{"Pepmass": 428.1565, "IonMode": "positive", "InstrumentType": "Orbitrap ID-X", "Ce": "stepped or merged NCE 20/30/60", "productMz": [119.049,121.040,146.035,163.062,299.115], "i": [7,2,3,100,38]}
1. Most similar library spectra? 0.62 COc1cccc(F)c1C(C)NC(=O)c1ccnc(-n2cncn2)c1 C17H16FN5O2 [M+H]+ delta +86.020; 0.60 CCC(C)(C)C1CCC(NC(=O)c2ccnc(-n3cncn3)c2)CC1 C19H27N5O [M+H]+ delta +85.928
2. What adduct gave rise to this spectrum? [M+H]+
3. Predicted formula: C20H21N5O6
4. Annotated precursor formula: C20H22N5O6+
5. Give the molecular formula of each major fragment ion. 163.062 C7H7N4O+; 119.049 C8H7O+
6. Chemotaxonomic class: Carboxylic acids and derivatives / Amino acids, peptides, and analogues
7. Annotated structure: C(=O)(O)CCC(NC(=O)c1ccc(CCc2c[nH]c3[nH]c(N)nc(=O)c23)cc1)C(=O)O
8. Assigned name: (2S)-2-[[4-[2-(4-hydroxy-2-imino-1,7-dihydropyrrolo[2,3-d]pyrimidin-5-yl)ethyl]benzoyl]amino]pentanedioic acid
